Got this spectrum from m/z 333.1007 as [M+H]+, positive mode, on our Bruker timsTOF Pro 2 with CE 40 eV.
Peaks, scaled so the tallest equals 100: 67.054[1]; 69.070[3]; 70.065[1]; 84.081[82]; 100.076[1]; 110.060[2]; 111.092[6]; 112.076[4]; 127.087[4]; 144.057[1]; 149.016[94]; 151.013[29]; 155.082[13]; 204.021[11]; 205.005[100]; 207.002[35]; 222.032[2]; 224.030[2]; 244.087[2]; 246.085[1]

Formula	C17H17ClN2O3
Smiles	O=C(NC1CCCCNC1=O)c1ccc(-c2ccccc2Cl)o1
